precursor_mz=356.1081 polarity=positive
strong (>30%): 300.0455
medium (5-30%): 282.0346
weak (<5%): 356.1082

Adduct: [M+H]+
Neutral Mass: 355.1002
Formula: C15H18FN3O4S
Fragments: 300.0455 C11H11FN3O4S+; 282.0346 C11H9FN3O3S+
Neutral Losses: C4H8 (butene) to 300.0455
Smiles: Cc1c(F)cc(C(=O)O)cc1S(=O)(=O)Nc1cnn(C(C)(C)C)c1
Instrument: Bruker timsTOF Pro 2
Collision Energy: 20 eV
Ccs: 246.5
